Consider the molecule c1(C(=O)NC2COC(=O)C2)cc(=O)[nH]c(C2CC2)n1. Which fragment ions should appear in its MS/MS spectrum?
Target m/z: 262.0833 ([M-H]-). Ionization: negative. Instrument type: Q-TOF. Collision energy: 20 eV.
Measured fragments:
178.0624 100
218.0936 56
135.0566 34
262.0836 20
160.0496 3
CCS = 164.3
